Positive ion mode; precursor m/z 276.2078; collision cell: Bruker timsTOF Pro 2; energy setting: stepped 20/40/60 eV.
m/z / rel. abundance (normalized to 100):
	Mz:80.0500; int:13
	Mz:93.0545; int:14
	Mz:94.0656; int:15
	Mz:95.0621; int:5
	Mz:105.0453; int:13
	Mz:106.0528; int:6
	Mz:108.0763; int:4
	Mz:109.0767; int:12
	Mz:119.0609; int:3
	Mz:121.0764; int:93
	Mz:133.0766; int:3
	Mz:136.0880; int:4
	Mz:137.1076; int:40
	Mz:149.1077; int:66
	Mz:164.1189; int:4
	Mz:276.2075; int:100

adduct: [M+H]+
formula: C16H25N3O
smiles: C=C(C)CC(C)C(=O)NCc1c(C2CCC2)cnn1C
